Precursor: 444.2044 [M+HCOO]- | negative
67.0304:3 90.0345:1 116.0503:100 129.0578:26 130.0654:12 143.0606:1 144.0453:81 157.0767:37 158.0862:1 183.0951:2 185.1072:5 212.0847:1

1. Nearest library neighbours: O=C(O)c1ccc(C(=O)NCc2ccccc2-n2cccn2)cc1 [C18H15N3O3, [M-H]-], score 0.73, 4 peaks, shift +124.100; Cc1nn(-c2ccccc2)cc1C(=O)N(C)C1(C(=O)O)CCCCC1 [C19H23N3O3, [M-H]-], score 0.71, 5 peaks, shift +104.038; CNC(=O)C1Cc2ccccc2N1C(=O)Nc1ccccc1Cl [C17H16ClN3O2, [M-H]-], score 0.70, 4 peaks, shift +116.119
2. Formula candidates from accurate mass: C24H25N5O (+0.7 ppm), C16H29N7O3S (+2.4 ppm), C14H31F2N7S2 (+2.9 ppm), C22H30N3O2P (-3.4 ppm), C18H30ClN5O3 (+6.2 ppm); 59 CHNOPSFCl formulas within 10 ppm
3. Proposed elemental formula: C24H25N5O
4. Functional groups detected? urea, benzene ring, indole, imidazole
5. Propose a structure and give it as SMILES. O=C(NCc1cccc(Cn2ccnc2)c1)N1CCCn2c(cc3ccccc32)C1
6. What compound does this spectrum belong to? N-({3-[(1H-imidazol-1-yl)methyl]phenyl}methyl)-1H,2H,3H,4H,5H-[1,4]diazepino[1,2-a]indole-2-carboxamide
7. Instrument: Bruker timsTOF Pro 2
8. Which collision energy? 60 eV
9. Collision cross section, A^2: 205.0
